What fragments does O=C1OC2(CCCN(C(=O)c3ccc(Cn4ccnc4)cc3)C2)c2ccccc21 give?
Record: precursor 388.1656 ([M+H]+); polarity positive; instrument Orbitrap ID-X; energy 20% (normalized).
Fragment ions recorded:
strong (>30%): 388.1647
medium (5-30%): 320.1277 338.1382
